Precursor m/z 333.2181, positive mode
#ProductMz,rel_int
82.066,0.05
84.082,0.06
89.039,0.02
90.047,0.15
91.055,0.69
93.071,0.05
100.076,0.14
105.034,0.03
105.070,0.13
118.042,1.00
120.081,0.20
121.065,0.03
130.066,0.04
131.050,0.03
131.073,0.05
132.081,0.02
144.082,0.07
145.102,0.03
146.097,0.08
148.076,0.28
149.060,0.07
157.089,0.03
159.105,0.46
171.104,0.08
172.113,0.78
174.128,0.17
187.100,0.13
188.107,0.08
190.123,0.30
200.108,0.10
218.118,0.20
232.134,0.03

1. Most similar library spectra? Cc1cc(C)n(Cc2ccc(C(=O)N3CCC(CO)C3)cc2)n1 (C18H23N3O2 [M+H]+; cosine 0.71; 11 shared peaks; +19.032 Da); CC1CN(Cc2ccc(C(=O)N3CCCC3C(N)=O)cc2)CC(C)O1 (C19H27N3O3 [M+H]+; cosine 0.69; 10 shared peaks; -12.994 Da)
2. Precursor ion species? [M+H]+
3. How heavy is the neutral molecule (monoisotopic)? 332.2100
4. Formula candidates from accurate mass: C17H33O4P (-2.5 ppm), C19H28N2O3 (+2.5 ppm), C13H29N6O2P (+5.6 ppm), C19H31ClF2 (+7.8 ppm), C16H29F5O (-9.1 ppm); 19 CHNOPSFCl formulas within 10 ppm
5. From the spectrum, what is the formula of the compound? C19H28N2O3
6. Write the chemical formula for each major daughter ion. 218.118 C13H16NO2+, 190.123 C12H16NO+, 172.113 C12H14N+, 159.105 C11H13N+, 148.076 C9H10NO+, 120.081 C8H10N+, 118.042 C8H6O+, 91.055 C7H7+
7. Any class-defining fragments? 100.076 = methylene-morpholinium, 91.055 = benzyl/tropylium
8. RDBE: 7
9. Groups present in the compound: amide; alcohol; tertiary amine; benzene ring; morpholine; pyrrolidine
10. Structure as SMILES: CC1CN(Cc2ccc(C(=O)N3CCCC3CO)cc2)CC(C)O1
11. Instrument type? Bruker timsTOF Pro 2
12. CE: 40 eV
13. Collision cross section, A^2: 191.2
